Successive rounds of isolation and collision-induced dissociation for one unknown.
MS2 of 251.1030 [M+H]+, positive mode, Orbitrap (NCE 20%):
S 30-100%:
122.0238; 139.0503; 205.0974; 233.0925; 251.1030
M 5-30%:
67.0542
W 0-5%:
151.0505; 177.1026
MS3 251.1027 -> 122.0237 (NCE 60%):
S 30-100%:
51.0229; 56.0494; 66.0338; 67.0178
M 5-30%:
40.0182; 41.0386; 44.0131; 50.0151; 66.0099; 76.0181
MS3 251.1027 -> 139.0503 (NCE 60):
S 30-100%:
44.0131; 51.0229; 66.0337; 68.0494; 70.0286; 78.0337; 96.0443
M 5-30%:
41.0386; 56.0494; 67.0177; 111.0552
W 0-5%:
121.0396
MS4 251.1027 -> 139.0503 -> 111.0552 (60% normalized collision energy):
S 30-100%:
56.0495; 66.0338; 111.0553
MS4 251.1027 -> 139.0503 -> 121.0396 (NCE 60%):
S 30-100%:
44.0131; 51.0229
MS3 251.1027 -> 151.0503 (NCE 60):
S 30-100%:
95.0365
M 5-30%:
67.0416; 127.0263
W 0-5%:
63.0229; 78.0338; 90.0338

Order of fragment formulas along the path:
C12H15N2O4+ -(C6H11NO2)-> C6H4NO2+
C12H15N2O4+ -(C6H8O2)-> C6H7N2O2+ -(CO)-> C5H7N2O+
C12H15N2O4+ -(C6H8O2)-> C6H7N2O2+ -(H2O)-> C6H5N2O+
C12H15N2O4+ -(C5H8O2)-> C7H7N2O2+
Suggest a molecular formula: C12H14N2O4. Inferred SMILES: O=C(NCC1(C(=O)O)CCC1)c1cc[nH]c(=O)c1.
